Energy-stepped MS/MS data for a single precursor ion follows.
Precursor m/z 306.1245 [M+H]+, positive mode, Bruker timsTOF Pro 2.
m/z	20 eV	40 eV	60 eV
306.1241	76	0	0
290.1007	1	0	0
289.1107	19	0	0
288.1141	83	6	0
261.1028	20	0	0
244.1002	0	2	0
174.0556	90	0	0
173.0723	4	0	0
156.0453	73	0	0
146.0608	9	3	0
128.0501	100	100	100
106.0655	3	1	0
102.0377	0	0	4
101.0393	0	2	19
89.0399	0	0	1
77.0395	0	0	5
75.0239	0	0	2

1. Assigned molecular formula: C18H15N3O2
2. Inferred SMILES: NC(=O)Cc1ccc(NC(=O)c2nccc3ccccc23)cc1
3. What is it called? N-[4-(carbamoylmethyl)phenyl]isoquinoline-1-carboxamide
